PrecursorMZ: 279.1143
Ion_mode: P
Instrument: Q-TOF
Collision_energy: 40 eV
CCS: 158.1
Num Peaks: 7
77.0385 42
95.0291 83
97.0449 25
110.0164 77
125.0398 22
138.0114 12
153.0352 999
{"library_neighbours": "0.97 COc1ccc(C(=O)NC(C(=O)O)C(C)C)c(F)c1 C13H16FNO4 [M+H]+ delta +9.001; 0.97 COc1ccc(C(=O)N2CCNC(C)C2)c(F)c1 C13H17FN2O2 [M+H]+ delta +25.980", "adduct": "[M+H]+", "candidate_formulas": "C7H15FN8OS (-1.2 ppm), C14H15FN2O3 (+1.3 ppm), C12H12F2N6 (-7.6 ppm), C12H15ClN6 (+8.5 ppm); 29 CHNOPSFCl formulas within 10 ppm", "formula": "C14H15FN2O3", "fragments": "153.0352 C8H6FO2+; 110.0164 C6H3FO+; 95.0291 C6H4F+; 77.0385 C6H5+", "rdbe": "8", "groups": "amide; methoxy; benzene ring; aryl fluoride", "smiles": "COc1ccc(C(=O)N(C)Cc2cc(C)on2)c(F)c1"}
